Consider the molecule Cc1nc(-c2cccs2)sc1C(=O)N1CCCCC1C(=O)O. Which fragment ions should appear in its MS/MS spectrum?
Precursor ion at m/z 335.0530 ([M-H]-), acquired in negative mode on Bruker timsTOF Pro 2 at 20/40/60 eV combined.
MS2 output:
tall [> 30 %]: 179.9944 [C8H6NS2-], 291.0628 [C14H15N2OS2-], 335.0526 [C15H15N2O3S2-]
medium [5–30 %]: 70.9956, 141.9793, 257.0753
short [≤ 5 %]: 182.0649
CCS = 182.1
